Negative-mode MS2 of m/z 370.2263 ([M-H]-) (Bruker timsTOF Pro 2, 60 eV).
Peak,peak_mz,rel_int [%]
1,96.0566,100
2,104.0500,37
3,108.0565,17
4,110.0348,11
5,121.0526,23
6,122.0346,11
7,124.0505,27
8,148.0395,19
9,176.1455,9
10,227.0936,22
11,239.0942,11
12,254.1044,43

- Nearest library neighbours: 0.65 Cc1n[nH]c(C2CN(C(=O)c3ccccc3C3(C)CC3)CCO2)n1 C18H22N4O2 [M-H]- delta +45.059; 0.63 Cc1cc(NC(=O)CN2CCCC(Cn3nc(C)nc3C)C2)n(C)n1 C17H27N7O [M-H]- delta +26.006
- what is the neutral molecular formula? C20H29N5O2
- Deduced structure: CCCCN(CC)c1ccc(C(=O)N2CCOC(c3nc(C)n[nH]3)C2)cc1
